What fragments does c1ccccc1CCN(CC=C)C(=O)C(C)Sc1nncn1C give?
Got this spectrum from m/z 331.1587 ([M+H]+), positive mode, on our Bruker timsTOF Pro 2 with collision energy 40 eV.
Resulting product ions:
strong (>30%): 105.0703 [C8H9+] 142.0439 [C5H8N3S+] 170.0391 [C6H8N3OS+]
medium (5-30%): 131.0859
weak (<5%): 79.0546 [C6H7+] 91.0544 [C7H7+] 103.0550 [C8H7+] 116.0280 [C3H6N3S+] 129.0698 146.0960 [C10H12N+] 188.1438 [C13H18N+]
